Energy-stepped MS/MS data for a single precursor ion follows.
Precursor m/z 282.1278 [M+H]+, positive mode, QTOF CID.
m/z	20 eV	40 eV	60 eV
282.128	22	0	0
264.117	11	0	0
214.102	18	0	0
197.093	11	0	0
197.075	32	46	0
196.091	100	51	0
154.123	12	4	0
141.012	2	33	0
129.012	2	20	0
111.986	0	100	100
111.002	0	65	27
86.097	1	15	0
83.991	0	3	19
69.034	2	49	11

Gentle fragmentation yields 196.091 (C9H14N3S+) as the main ion, while stronger fragmentation makes 111.986 (C4H2NOS+) the main ion.
For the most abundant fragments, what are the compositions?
264.117 C13H18N3OS+; 214.102 C9H16N3OS+; 197.075 C9H13N2OS+; 196.091 C9H14N3S+; 154.123 C9H16NO+; 141.012 C5H5N2OS+; 129.012 C4H5N2OS+; 111.986 C4H2NOS+
Assigned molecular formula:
C13H19N3O2S
Candidate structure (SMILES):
CC(C)C(CNC(=O)C1CC1)NC(=O)c1cscn1
